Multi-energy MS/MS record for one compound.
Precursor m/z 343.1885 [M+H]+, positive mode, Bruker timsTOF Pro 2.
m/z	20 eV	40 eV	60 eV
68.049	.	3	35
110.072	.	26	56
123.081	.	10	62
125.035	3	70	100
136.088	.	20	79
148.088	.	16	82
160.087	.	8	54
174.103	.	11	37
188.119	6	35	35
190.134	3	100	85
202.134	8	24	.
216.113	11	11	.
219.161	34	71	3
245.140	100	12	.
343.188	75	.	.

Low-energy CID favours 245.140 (C13H17N4O+), whereas high-energy CID favours 125.035 (C5H5N2O2+).
Can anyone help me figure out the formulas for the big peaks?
245.140 C13H17N4O+; 219.161 C12H19N4+; 216.113 C12H14N3O+; 202.134 C12H16N3+; 190.134 C11H16N3+; 188.119 C11H14N3+; 174.103 C10H12N3+; 160.087 C9H10N3+
Neutral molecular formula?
C17H22N6O2
Structure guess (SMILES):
Cn1c(C(=O)N2CC(c3nc(C4CC4)n[nH]3)C(C3CC3)C2)c[nH]c1=O
